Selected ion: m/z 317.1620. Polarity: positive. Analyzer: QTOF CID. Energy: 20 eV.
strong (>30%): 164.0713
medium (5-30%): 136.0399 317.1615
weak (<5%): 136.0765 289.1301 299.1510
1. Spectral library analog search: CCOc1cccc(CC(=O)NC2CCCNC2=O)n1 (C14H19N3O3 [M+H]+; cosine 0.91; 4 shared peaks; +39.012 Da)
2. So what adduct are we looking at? [M+H]+
3. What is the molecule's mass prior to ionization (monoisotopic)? 316.1535
4. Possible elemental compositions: C10H22F2N4O5 (-3.5 ppm), C16H20N4O3 (+3.7 ppm), C13H24N4O3S (-6.9 ppm), C21H20N2O (-9.0 ppm); 35 CHNOPSFCl formulas within 10 ppm
5. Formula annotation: C16H20N4O3
6. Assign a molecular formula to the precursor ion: C16H21N4O3+
7. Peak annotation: 164.0713 C9H10NO2+; 136.0399 C7H6NO2+
8. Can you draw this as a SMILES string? CCOc1nc(C)ccc1C(=O)NC1CC(O)C1n1cccn1
9. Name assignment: 2-ethoxy-N-[(1S,2R,3R)-3-hydroxy-2-(1H-pyrazol-1-yl)cyclobutyl]-6-methylpyridine-3-carboxamide
